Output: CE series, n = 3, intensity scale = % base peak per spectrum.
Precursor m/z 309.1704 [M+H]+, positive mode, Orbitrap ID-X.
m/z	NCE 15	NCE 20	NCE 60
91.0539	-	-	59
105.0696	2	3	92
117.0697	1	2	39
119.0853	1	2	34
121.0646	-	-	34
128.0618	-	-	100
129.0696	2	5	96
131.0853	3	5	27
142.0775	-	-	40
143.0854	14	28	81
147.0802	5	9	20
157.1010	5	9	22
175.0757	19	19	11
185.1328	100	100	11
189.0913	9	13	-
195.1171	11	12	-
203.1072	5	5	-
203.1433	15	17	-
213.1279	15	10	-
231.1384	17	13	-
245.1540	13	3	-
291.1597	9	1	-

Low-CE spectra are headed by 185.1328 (C14H17+); high-CE spectra are headed by 128.0618 (C10H8+).
What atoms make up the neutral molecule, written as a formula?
C17H24O5
Inferred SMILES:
C=C1C(=O)OC2CC(C)=C(C(C)CCCOC(C)=O)C(O)C12
Exam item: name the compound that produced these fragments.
Inulicin
